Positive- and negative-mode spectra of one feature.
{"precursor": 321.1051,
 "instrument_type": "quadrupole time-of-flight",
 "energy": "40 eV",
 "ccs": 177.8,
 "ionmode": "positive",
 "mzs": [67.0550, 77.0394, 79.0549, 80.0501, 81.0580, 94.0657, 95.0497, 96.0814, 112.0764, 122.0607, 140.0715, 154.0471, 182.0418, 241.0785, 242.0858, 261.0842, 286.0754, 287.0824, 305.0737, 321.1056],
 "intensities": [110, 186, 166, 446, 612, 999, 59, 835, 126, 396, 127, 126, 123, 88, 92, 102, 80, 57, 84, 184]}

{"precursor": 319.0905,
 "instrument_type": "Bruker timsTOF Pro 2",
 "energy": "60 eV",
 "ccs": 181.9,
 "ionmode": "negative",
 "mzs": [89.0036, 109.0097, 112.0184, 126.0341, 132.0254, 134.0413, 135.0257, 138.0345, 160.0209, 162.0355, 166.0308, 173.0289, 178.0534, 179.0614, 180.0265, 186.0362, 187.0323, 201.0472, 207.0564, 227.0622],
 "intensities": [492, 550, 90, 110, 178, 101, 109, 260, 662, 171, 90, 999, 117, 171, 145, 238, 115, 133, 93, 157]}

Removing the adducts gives 320.0978 from 321.1051 as [M+H]+; 320.0978 from 319.0905 as [M-H]-.
formula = C16H14F2N2O3
fragments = from the [M+H]+ precursor, 305.0737 C15H11F2N2O3+; 287.0824 C15H12FN2O3+; 286.0754 C15H11FN2O3+; 261.0842 C14H11F2N2O+
smiles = CC(C)c1nc(C=Cc2c(F)ccc(O)c2F)ncc1C(=O)O
